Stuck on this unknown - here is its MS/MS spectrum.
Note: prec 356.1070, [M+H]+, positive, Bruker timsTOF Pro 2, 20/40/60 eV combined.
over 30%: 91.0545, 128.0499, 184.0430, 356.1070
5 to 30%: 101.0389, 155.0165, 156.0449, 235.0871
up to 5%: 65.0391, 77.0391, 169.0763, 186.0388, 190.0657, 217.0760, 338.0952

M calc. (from [M+H]+): 356.1070 - 1.0073 = 355.0997 Da
Formula: C18H17N3O3S, +1.9 ppm, RDBE 12 (one of 95 candidates at 10 ppm).
Top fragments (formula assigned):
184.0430 C8H10NO2S+, loss of C10H8N2O
156.0449 C10H6NO+, loss of C8H12N2O2S
155.0165 C7H7O2S+, loss of C11H11N3O
128.0499 C9H6N+, loss of C9H12N2O3S
91.0545 C7H7+, loss of C11H11N3O3S; benzyl/tropylium
Taken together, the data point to N-{[3-(methylsulfamoyl)phenyl]methyl}quinoline-2-carboxamide (C18H17N3O3S; CNS(=O)(=O)c1cccc(CNC(=O)c2ccc3ccccc3n2)c1).
